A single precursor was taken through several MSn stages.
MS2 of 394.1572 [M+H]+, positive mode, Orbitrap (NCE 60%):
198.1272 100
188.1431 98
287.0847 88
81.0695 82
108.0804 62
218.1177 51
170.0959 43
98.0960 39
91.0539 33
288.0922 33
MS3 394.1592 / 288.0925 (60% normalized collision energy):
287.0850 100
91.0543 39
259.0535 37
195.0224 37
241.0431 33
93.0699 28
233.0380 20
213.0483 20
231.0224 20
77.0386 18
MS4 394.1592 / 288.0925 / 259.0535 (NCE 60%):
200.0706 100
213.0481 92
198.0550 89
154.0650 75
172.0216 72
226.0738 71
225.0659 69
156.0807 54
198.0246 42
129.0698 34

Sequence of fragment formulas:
C22H24N3O2S+, minus C7H8N gives C15H16N2O2S+, minus C2H5 gives C13H11N2O2S+
Question: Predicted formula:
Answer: C22H23N3O2S
Question: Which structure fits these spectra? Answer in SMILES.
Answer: Cc1cccc(NC2=NC(=S)N(c3cccc(C(=O)O)c3)C23CCCCC3)c1
